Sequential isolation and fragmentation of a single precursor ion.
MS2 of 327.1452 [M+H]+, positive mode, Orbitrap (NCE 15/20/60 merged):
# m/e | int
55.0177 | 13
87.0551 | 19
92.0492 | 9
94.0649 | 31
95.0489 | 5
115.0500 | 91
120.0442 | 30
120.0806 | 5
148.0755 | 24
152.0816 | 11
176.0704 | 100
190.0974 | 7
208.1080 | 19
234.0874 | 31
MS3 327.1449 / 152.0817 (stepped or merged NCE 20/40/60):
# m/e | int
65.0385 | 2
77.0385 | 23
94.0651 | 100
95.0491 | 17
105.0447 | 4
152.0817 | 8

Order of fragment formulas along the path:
C17H19N4O3+, minus C10H9NO2 gives C7H10N3O+
- Candidate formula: C17H18N4O3
- Which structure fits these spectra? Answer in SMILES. O=C(CCC(=O)Nc1ccccc1)NNC(=O)Nc1ccccc1
